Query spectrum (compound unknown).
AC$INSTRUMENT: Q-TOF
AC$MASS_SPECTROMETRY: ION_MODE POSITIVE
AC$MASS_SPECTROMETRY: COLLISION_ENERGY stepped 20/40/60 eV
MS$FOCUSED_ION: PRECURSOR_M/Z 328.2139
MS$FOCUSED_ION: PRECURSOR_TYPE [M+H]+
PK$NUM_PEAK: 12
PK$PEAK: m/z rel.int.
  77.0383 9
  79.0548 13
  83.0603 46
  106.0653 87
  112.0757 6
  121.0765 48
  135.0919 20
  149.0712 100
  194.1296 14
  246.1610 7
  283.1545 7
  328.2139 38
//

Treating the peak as [M+H]+ leaves a neutral of 328.2139 - 1.0073 = 327.2066 Da.
Filtering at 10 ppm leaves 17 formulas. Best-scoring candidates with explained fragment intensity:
C15H26FN5O2 -1.3 ppm, 96%
C18H25N5O +2.2 ppm, 100%
C16H30N3O2P -2.9 ppm, 96%
The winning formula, C18H25N5O, shows a +2.2 ppm deviation and RDBE 9.
Taking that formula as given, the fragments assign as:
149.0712 C8H9N2O+, loss of C10H17N3
135.0919 C8H11N2+, loss of C10H15N3O
121.0765 C7H9N2+, loss of C11H17N3O
106.0653 C7H8N+, loss of C11H18N4O
83.0603 C4H7N2+, loss of C14H19N3O
Best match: CCN1C(=O)CC(CNCc2cccnc2C)C1c1nccn1C [C18H25N5O]
